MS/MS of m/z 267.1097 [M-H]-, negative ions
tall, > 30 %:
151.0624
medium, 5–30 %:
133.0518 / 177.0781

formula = C11H16N4O4
smiles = OCC1OC(n2cnc3c2NC=NCC3O)CC1O
name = pentostatin
reported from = Streptomyces antibioticus, Aspergillus nidulans
instrument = Orbitrap ID-X
collision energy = NCE 30%
